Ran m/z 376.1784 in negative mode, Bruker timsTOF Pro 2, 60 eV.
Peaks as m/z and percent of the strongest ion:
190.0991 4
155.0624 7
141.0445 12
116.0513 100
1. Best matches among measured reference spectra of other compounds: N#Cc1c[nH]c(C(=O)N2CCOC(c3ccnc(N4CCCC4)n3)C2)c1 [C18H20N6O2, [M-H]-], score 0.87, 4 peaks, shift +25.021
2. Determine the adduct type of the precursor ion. [M-H]-
3. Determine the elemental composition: C21H23N5O2
4. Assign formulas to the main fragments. 190.0991 C10H12N3O-, 155.0624 C10H7N2-, 141.0445 C9H5N2-, 116.0513 C8H6N-
5. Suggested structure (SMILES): O=C(c1cc2ccccc2[nH]1)N1CCOC(c2ccnc(N3CCCC3)n2)C1
